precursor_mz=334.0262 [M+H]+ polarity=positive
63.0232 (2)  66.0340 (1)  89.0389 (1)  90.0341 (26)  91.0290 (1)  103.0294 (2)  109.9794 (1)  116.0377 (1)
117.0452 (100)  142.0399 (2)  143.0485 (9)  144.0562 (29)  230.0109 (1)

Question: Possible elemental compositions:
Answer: C10H9F5NO4P (0.0 ppm), C14H9Cl2N5O (+1.5 ppm), C7H10F3N5O3S2 (+3.6 ppm), C11H13FN3O2PS2 (+5.5 ppm); 94 CHNOPSFCl formulas within 10 ppm
Question: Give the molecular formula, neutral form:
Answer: C14H9Cl2N5O
Question: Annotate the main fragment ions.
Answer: 144.0562 C8H6N3+, 90.0341 C6H4N+
Question: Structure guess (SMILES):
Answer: c1ccn(-c2cccc(C(=O)Nc3cncc(Cl)c3Cl)n2)n1
Question: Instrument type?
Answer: Bruker timsTOF Pro 2
Question: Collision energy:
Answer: 60 eV
Question: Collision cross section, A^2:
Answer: 172.9
